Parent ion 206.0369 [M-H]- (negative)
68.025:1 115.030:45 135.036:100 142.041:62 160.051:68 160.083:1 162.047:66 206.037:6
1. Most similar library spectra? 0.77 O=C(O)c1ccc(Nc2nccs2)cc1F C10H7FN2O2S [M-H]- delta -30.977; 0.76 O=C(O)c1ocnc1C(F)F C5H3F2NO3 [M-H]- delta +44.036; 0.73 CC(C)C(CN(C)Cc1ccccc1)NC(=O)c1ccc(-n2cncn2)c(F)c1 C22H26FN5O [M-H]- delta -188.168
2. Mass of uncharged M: 207.0444
3. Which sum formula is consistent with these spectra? C9H6FN3O2
4. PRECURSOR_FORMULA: C9H5FN3O2-
5. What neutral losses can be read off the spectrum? CO2 (carbon dioxide) to 162.047
6. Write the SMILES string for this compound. O=C(O)c1ccc(-n2cncn2)c(F)c1
7. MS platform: Orbitrap ID-X
8. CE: NCE 30%
